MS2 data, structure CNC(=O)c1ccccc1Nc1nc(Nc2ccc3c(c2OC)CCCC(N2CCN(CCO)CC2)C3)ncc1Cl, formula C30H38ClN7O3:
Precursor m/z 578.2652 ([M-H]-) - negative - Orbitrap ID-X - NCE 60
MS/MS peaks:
198.067 (53), 199.087 (65), 223.061 (31), 234.043 (36), 240.114 (60), 259.038 (100), 328.189 (63), 370.130 (43), 398.160 (66), 434.137 (34), 526.255 (71), 562.232 (79)
